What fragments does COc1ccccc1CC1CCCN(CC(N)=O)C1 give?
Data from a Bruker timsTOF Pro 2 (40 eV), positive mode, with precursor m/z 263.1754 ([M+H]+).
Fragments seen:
BEGIN PEAKS
MZ: 77.039; height: 3
MZ: 82.065; height: 4
MZ: 84.081; height: 5
MZ: 91.054; height: 79
MZ: 93.070; height: 13
MZ: 96.081; height: 11
MZ: 97.089; height: 4
MZ: 105.070; height: 3
MZ: 121.065; height: 100
MZ: 129.071; height: 3
MZ: 135.081; height: 5
MZ: 146.073; height: 4
MZ: 147.081; height: 8
MZ: 160.089; height: 4
MZ: 161.097; height: 4
MZ: 218.155; height: 70
END PEAKS
Collision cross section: 164.9
